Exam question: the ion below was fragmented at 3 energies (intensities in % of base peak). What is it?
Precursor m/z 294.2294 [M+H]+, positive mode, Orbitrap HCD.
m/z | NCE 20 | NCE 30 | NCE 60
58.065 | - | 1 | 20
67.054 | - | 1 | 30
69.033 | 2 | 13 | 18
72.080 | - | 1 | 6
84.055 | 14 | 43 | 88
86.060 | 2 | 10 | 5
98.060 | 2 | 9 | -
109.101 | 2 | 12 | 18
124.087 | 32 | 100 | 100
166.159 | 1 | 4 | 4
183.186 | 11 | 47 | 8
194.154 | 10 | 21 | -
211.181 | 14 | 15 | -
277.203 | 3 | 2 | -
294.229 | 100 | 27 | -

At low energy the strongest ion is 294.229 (C15H28N5O+), but at high energy 124.087 (C6H10N3+) outgrows it.
Assigned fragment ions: 211.181 C12H23N2O+; 194.154 C12H20NO+; 183.186 C11H23N2+; 124.087 C6H10N3+; 109.101 C8H13+; 84.055 C3H6N3+; 69.033 C4H5O+; 67.054 C5H7+. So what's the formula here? C15H27N5O. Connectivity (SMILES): CC(C)(C(=O)NCC1CCC(CN)CC1)n1ccc(N)n1.
